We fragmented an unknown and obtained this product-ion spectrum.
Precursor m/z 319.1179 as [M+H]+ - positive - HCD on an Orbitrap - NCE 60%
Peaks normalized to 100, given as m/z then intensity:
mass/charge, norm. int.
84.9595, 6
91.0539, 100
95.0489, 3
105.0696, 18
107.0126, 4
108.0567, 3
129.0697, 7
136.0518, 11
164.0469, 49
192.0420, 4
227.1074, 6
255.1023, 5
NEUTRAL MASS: 318.1103
PRECURSOR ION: C17H19O6+
FRAGMENTS: 227.1074 C15H15O2+; 164.0469 C9H8O3+; 136.0518 C8H8O2+; 105.0696 C8H9+; 91.0539 C7H7+
DIAGNOSTIC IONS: 91.0539 = benzyl/tropylium
FORMULA: C17H18O6
RDBE: 9
CLASS: Organoheterocyclic compounds > Pyrans > Pyranones and derivatives
GROUPS: alcohol; benzene ring
SMILES: c1ccc(CCc2cc(=O)c3c(o2)C(O)C(O)C(O)C3O)cc1
NAME: Agarotetrol
